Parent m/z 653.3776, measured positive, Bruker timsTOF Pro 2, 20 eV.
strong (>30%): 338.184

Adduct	[2M+Na]+
Formula	C18H25N3O2
Fragments	338.184 C18H25N3NaO2+
Rdbe	8
